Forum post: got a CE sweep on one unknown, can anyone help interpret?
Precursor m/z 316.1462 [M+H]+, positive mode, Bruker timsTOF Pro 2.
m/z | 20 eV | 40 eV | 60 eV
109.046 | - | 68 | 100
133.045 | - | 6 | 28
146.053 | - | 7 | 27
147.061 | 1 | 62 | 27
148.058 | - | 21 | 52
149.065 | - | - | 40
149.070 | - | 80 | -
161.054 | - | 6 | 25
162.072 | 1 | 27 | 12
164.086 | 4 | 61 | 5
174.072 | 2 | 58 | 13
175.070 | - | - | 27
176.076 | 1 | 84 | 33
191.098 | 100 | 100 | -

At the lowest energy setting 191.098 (C11H12FN2+) is the base peak; at the highest, 109.046 (C7H6F+) is.
Formula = C17H18FN3O2
Smiles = Cc1ccc(F)cc1C1(c2noc(CNC(=O)C3CC3)n2)CC1
